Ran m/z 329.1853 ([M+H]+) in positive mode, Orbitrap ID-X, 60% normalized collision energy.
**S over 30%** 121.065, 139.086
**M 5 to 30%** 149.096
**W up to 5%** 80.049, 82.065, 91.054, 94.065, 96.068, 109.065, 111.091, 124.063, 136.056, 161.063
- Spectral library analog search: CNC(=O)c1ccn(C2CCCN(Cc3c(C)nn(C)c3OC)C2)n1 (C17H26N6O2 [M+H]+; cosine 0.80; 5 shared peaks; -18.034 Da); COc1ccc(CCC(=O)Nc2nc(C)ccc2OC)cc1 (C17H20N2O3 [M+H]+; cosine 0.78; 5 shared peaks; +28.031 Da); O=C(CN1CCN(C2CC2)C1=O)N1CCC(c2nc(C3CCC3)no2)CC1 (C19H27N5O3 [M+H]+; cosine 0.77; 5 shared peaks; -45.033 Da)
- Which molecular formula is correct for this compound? C19H24N2O3
- Connectivity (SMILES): CCC(CC(=O)Nc1c(C)ccn(C)c1=O)c1ccc(OC)cc1
